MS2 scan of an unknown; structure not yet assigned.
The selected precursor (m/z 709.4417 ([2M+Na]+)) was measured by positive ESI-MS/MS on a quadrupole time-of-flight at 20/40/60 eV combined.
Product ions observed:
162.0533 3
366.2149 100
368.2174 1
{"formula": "C20H29N3O2", "smiles": "CC1CN(Cc2ccccc2)CCCN1C(=O)CCN1CCCC1=O"}
